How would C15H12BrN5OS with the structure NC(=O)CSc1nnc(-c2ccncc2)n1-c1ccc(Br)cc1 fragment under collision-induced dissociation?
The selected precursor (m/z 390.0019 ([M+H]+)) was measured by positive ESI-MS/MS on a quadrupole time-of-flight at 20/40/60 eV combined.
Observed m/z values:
* m/z: 105.045; y: 100
* m/z: 390.002; y: 85
* m/z: 195.079; y: 19
* m/z: 225.049; y: 18
* m/z: 332.970; y: 16
* m/z: 79.042; y: 15
* m/z: 334.978; y: 10
* m/z: 330.964; y: 10
* m/z: 224.041; y: 10
* m/z: 331.972; y: 7
* m/z: 273.992; y: 7
* m/z: 91.042; y: 5
* m/z: 123.014; y: 5
* m/z: 275.996; y: 3
CCS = 186.9
